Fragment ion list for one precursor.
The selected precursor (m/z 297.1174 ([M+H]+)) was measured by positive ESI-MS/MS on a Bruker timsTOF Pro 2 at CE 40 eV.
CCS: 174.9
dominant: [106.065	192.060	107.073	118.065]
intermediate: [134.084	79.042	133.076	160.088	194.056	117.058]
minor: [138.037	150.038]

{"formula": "C16H16N4S", "groups": "thioether; benzene ring; pyridine", "smiles": "Cc1ccc(-c2nnc(SC(C)c3cccnc3)[nH]2)cc1"}
